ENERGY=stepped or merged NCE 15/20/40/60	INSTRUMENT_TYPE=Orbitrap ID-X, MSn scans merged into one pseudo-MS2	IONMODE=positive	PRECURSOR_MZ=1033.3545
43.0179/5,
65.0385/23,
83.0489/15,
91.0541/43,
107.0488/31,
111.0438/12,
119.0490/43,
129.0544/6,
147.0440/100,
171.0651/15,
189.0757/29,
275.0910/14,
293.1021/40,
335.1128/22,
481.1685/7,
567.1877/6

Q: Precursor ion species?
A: [M+H]+
Q: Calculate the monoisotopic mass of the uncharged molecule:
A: 1032.3475
Q: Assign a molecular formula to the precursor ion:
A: C49H61O24+
Q: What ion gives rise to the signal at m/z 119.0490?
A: C8H7O+
Q: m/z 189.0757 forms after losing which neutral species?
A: C41H48O19
Q: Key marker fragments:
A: 147.0440 = coumaroyl acylium, 107.0488 = hydroxybenzyl, 91.0541 = benzyl/tropylium
Q: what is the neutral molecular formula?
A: C49H60O24
Q: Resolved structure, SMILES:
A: CC1OC(Oc2cc(O)c(C3OCC(O)C(O)C3OC3OC(C)C(O)C(O)C3O)c(O)c2C(=O)CCc2ccc(O)cc2)C(OC(=O)C=Cc2ccc(O)cc2)C(O)C1OC1OC(C)C(O)C(O)C1OC(C)=O
